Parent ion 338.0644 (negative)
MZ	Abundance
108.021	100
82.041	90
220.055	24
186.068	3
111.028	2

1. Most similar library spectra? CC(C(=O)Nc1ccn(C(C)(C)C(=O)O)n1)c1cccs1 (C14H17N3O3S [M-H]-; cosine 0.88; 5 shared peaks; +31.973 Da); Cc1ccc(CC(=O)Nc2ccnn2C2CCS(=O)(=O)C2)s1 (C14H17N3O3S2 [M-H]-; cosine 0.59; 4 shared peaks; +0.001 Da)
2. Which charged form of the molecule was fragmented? [M-H]-
3. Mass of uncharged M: 339.0711
4. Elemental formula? C14H17N3O3S2
5. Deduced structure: CC(C(=O)Nc1ccnn1C1CCS(=O)(=O)C1)c1cccs1
6. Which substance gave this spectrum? N-[1-(1,1-dioxo-1lambda6-thiolan-3-yl)-1H-pyrazol-5-yl]-2-(thiophen-2-yl)propanamide
7. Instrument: Bruker timsTOF Pro 2
8. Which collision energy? 40 eV
9. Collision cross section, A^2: 176.3
